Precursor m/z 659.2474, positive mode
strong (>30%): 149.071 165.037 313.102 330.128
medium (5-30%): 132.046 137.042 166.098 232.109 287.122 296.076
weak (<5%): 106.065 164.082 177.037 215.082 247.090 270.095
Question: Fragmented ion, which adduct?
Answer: [2M+H]+
Question: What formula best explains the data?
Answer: C17H19N3O2S
Question: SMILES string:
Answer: Cc1ccc(C2CC2C(=O)NCc2cccc(NC(N)=O)c2)s1
Question: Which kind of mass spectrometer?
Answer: Bruker timsTOF Pro 2
Question: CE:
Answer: 40 eV
Question: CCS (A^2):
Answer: 231.2
